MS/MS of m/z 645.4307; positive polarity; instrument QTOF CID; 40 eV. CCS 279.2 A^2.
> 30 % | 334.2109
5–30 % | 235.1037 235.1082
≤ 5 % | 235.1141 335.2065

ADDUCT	[2M+Na]+
NEUTRAL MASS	311.2209
FORMULA	C16H29N3O3
FRAGMENTS	334.2109 C16H29N3NaO3+; 235.1082 C12H15N2O3+
SMILES	CC1(C)CN(CC(=O)NC(=O)NC2CCCCC2)C(C)CO1
